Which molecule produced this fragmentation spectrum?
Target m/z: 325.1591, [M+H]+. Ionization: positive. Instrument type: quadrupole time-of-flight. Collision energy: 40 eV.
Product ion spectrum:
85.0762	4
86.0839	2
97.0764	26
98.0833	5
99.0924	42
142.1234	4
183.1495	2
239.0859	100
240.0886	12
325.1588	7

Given [M+H]+, one obtains M = 325.1591 - 1.0073 = 324.1518 Da.
formula_candidates=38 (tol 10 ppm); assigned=C16H24N2O3S; error=+3.3 ppm; rdbe=6
Given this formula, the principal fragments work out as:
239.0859 C11H15N2O2S+, loss of C5H10O
142.1234 C8H16NO+, loss of C8H9NO2S
99.0924 C5H11N2+, loss of C11H14O3S
97.0764 C5H9N2+, loss of C11H16O3S
85.0762 C4H9N2+, loss of C12H16O3S
Substructure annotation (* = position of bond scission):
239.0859 *CN1CCN(S(=O)(=O)c2ccccc2)CC1
99.0924 *CN1CCN(*)CC1
97.0764 *CN1CCN(*)CC1
85.0762 *N1CCN(*)CC1
Conclusion: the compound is O=S(=O)(c1ccccc1)N1CCN(CCC2CCCO2)CC1, formula C16H24N2O3S.
